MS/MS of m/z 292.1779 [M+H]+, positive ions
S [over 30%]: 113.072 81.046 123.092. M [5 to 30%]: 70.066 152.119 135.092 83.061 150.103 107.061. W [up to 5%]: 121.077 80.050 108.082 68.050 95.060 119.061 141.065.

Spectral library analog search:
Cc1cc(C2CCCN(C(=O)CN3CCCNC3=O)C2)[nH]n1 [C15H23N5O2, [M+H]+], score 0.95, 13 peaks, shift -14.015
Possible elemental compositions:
C11H22FN5O3 (-0.2 ppm), C14H21N5O2 (+3.8 ppm), C14H29NOS2 (+5.4 ppm), C11H25N5O2S (-7.8 ppm), C9H19F2N9 (-8.7 ppm); 11 CHNOPSFCl formulas within 10 ppm
Neutral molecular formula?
C14H21N5O2
Structural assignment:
O=C(CN1CCCNC1=O)N1CCCC(c2ccn[nH]2)C1
Which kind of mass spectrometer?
Bruker timsTOF Pro 2
Which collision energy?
60 eV
